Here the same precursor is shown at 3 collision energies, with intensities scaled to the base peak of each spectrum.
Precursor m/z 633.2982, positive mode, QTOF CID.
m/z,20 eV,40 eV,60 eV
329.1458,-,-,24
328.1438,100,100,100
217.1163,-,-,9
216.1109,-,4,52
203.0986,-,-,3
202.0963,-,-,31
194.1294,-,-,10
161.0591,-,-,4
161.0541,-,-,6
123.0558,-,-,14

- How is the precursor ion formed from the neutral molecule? [2M+Na]+
- What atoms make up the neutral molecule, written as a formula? C16H20FN3O2
- Structure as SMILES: CCC(CNC(=O)c1cc(C)n(C)n1)Oc1ccccc1F
